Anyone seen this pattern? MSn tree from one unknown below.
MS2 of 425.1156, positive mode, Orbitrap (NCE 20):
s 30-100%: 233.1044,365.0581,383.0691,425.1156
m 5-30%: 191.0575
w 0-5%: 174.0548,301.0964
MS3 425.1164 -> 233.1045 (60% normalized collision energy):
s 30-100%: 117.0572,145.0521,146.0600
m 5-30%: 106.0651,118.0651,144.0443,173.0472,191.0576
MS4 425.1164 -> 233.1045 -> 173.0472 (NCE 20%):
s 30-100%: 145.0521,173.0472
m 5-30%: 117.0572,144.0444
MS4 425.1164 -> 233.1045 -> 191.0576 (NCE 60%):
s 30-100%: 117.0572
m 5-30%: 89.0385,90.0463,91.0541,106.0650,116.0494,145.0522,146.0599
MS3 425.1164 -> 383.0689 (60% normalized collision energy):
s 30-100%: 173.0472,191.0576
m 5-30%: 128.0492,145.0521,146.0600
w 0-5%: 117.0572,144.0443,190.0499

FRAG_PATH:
C22H21N2O5S+ -(C9H6NO2S)-> C13H15NO3+ -(C3H8O)-> C10H7NO2+
C22H21N2O5S+ -(C9H6NO2S)-> C13H15NO3+ -(C3H6)-> C10H9NO3+
C22H21N2O5S+ -(C3H6)-> C19H15N2O5S+
ADDUCT	[M+H]+
FORMULA	C22H20N2O5S
SMILES	Cc1oc2ccc(NS(=O)(=O)c3cccc4cccnc34)cc2c1C(=O)OC(C)C
